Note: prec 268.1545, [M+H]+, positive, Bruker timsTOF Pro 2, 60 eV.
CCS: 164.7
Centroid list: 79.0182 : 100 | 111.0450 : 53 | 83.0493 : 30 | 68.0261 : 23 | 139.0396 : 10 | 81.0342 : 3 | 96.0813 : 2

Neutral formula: C14H21NO4
Output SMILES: COCC1CCCN(Cc2ccc(C(=O)OC)o2)C1
